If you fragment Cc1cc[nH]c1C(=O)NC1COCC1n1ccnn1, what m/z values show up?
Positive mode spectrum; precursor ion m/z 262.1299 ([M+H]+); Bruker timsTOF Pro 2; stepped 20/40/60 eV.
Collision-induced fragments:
Big peaks (> 30 %): 108.045 [C6H6NO+] | Mid-size peaks (5–30 %): 80.050 [C5H6N+] / 155.093 [C6H11N4O+] | Small peaks (≤ 5 %): 86.061 [C4H8NO+] / 127.087 / 262.131 [C12H16N5O2+]
CCS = 158.7
